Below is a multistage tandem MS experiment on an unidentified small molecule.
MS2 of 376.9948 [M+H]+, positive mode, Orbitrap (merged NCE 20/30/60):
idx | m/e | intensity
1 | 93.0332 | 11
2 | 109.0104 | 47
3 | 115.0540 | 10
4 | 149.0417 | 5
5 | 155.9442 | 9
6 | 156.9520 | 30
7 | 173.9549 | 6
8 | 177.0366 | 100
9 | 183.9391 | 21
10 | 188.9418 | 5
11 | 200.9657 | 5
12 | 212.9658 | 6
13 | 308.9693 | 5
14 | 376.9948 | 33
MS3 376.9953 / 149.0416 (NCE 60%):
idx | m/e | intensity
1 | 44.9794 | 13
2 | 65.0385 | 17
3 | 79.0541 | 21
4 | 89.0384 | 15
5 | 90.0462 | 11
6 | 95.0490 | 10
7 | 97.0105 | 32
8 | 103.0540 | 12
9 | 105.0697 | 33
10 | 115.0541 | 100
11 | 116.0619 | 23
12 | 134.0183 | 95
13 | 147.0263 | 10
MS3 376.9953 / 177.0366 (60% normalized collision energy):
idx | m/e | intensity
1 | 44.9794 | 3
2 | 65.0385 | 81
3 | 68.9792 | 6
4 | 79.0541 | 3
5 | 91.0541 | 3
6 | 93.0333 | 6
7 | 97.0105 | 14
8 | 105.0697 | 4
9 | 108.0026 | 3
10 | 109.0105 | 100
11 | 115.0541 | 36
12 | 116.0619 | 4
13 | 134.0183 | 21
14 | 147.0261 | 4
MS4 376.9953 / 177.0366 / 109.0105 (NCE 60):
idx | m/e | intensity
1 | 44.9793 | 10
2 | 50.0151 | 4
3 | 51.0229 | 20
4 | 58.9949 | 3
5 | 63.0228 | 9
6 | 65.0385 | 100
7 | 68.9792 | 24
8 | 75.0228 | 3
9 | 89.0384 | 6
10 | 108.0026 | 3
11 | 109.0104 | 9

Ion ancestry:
C16H14BrN2O2S+, minus C7H5BrN2O2 gives C9H9S+
C16H14BrN2O2S+, minus C6H5BrN2O gives C10H9OS+, minus C4H4O gives C6H5S+
formula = C16H13BrN2O2S
smiles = O=C(NCC(c1ccsc1)c1ccco1)c1cncc(Br)c1
